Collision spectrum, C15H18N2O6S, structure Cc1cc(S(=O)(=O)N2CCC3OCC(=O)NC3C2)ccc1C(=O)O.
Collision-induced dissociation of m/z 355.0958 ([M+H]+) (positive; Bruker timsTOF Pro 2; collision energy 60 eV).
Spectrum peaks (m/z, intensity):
Abundant: 77.039 [C6H5+], 79.055 [C6H7+], 80.050 [C5H6N+], 89.039 [C7H5+], 90.046 [C7H6+], 91.054 [C7H7+], 118.041 [C8H6O+], 135.044 [C8H7O2+], 273.124. Less abundant: 81.058 [C5H7N+], 82.066 [C5H8N+], 98.060 [C5H8NO+], 107.051 [C7H7O+], 109.076 [C6H9N2+], 117.034 [C8H5O+], 117.058, 118.065, 126.055 [C6H8NO2+], 143.075.
CCS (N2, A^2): 199.1
